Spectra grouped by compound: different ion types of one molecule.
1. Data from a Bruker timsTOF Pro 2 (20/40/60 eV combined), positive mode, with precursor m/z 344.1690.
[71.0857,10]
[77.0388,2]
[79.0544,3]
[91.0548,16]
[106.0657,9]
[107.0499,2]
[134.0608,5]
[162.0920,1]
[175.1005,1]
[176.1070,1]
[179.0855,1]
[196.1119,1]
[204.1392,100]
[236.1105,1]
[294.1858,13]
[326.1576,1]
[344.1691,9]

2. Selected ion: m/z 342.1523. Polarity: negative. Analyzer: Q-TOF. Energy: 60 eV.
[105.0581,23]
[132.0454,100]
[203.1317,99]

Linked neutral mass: 343.1617 from 344.1690 as [M+H]+; 343.1596 from 342.1523 as [M-H]-
{"formula": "C20H25NO2S", "fragments": "from the [M-H]- precursor, 203.1317 C13H17NO-, 132.0454 C8H6NO-, 105.0581 C7H7N-", "smiles": "CCC(C)(C)C(=O)Nc1cccc(CS(=O)Cc2ccccc2)c1"}
